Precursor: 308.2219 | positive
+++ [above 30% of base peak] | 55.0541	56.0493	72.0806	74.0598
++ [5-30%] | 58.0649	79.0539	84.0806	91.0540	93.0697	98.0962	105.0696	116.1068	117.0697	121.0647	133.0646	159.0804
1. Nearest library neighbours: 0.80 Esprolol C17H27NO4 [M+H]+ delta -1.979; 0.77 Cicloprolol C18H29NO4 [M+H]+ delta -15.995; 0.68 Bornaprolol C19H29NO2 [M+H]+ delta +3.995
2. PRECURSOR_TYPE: [M+H]+
3. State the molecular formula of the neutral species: C18H29NO3
4. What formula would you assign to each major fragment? 121.0647 C8H9O+, 116.1068 C6H14NO+, 105.0696 C8H9+, 91.0540 C7H7+, 74.0598 C3H8NO+, 72.0806 C4H10N+, 56.0493 C3H6N+, 55.0541 C4H7+
5. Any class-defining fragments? 91.0540 = benzyl/tropylium
6. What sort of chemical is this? Benzenoids > Phenols > Tyrosols and derivatives
7. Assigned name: Levobetaxolol
8. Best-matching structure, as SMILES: O(CCc1ccc(OCC(O)CNC(C)C)cc1)CC1CC1
9. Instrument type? Orbitrap ID-X
10. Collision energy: NCE 60%
